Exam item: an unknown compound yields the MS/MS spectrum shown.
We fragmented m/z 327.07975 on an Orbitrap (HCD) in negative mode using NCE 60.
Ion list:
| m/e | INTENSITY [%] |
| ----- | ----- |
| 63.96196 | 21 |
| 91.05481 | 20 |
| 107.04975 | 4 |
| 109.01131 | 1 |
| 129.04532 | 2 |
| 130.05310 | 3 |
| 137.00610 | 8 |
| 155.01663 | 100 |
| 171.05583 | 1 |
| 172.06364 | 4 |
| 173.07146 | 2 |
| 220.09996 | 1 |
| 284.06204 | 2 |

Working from [M-H]-: M = 327.07975 + 1.0073 = 328.0870 Da.
How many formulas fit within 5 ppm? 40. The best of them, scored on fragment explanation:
C11H17N6O2PS -0.3 ppm, 100%
C10H13FN8O2S +1.2 ppm, 99%
C17H16N2O3S -3.5 ppm, 100%
C8H18FN6O3PS -3.8 ppm, 99%
Fragment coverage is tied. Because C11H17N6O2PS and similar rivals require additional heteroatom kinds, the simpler C17H16N2O3S is chosen (-3.5 ppm; RDBE 11).
Explained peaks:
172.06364 C10H8N2O-, loss of C7H7O2S
155.01663 C7H7O2S-, loss of C10H8N2O
137.00610 C7H5OS-, loss of C10H10N2O2
91.05481 C7H7-, loss of C10H8N2O3S
63.96196 O2S-, loss of C17H15N2O
Structural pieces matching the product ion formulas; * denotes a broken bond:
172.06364 *Nc1ccc(-c2cnc(C)o2)cc1
155.01663 *S(=O)(=O)c1ccccc1C
91.05481 *c1ccccc1C
Annotation: c1cc(NS(=O)(=O)c2ccccc2C)ccc1-c1cnc(C)o1, C17H16N2O3S
